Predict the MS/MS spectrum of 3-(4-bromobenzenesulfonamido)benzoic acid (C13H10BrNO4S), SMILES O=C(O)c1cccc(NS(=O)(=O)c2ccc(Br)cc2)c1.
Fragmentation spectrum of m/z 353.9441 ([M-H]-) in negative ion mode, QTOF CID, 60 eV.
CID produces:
78.9188:97[Br-] 91.0426:12[C6H5N-] 92.0509:100[C6H6N-] 136.0395:6[C7H6NO2-] 154.9492:8[C6H4Br-] 218.9117:7[C6H4BrO2S-]
CCS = 168.8
